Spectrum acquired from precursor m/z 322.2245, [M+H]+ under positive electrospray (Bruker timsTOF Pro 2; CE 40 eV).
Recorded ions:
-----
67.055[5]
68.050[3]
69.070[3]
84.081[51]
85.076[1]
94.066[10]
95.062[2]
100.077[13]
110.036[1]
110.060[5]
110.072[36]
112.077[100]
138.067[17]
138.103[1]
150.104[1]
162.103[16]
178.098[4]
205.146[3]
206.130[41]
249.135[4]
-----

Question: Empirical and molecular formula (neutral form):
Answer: C16H27N5O2
Question: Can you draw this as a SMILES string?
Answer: CCn1cc(NC(=O)C2CCN(C(=O)N(C)C(C)C)CC2)cn1
